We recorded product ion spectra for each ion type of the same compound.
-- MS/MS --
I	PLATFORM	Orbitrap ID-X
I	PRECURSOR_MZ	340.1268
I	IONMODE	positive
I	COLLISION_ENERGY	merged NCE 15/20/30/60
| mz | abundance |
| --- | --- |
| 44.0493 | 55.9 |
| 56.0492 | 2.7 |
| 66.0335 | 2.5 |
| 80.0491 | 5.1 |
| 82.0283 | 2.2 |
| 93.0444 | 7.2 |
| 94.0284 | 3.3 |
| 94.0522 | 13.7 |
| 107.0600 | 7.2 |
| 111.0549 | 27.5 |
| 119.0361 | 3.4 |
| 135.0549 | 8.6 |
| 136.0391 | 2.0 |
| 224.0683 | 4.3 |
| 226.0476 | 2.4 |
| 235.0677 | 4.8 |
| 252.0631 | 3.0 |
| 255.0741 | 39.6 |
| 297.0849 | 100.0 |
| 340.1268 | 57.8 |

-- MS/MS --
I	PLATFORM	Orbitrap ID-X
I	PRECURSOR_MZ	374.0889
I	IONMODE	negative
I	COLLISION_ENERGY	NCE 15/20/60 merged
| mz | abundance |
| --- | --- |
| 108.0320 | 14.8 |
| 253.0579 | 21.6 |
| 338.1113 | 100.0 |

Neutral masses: 339.1195 from 340.1268 as [M+H]+; 339.1195 from 374.0889 as [M+Cl]-.
Formula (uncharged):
C16H16F3N3O2
Main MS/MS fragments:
from the [M+Cl]- precursor, 338.1113 C16H15F3N3O2-
Translate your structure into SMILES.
CC(N)CC(=O)Nc1ccc(Oc2ccc(C(F)(F)F)cc2)nc1
